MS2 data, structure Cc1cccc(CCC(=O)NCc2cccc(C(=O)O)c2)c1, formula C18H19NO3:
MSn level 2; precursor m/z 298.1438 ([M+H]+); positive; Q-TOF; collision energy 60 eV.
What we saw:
**big peaks, over 30%** 77.0388 79.0547 91.0543 105.0700 107.0493 135.0443
**mid-size peaks, 5 to 30%** 89.0390 103.0544 117.0338 117.0699 119.0862 165.0695 178.0781
**small peaks, up to 5%** 65.0388 106.0659 115.0548 133.0290 166.0773 191.0843 192.0919
